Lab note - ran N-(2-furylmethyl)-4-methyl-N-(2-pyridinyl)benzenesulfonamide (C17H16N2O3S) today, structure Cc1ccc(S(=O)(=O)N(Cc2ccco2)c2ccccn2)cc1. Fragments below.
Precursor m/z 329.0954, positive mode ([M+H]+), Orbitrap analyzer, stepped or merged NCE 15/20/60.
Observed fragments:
BIG PEAKS: 81.0332 [C5H5O+]. MID-SIZE PEAKS: 53.0383 [C4H5+] 261.0694 [C13H13N2O2S+] 329.0955 [C17H17N2O3S+]. SMALL PEAKS: 173.0710 [C10H9N2O+].
